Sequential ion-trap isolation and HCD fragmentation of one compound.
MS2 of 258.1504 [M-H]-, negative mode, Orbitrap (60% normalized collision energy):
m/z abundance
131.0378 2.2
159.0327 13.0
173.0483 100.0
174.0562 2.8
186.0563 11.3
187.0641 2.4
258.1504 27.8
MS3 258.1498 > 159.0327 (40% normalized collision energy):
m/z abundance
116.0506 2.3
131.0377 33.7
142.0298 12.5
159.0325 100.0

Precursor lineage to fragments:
C16H20NO2- -(C7H15)-> C9H5NO2-
{"formula": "C16H21NO2", "class": "Quinolines and derivatives", "smiles": "C(CCCCC)Cc1[nH]c2ccccc2c(=O)c1O", "name": "2-HEPTYL-3-HYDROXY-4-QUINOLONE", "reported_from": "Pseudomonas aeruginosa"}
